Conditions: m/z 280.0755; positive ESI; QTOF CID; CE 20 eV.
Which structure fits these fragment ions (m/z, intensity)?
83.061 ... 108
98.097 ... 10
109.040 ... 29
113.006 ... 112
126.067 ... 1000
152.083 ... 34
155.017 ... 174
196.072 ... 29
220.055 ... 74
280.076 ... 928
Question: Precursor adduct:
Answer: [M+H]+
Question: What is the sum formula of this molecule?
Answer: C12H13N3O3S
Question: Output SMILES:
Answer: Cn1nccc1C(=O)NC(CC(=O)O)c1cccs1
